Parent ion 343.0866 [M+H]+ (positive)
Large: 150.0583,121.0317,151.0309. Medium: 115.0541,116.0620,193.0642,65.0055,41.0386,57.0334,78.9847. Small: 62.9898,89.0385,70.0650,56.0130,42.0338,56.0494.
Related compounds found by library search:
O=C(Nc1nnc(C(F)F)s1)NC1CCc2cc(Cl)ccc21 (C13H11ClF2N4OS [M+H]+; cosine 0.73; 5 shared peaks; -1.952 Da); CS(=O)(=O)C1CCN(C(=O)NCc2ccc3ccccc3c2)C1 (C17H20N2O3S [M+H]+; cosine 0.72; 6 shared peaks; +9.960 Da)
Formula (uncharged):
C15H19ClN2O3S
Major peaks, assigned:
151.0309 C9H8Cl+; 150.0583 C5H12NO2S+; 121.0317 C4H9O2S+; 116.0620 C9H8+; 115.0541 C9H7+
Substructures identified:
sulfone; urea; benzene ring; aryl chloride
Structure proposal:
O=C(NC1CCc2c(Cl)cccc21)N1CCCS(=O)(=O)CC1
Instrument:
Orbitrap ID-X, MSn scans merged into one pseudo-MS2
Energy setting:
stepped or merged NCE 15/20/40/60
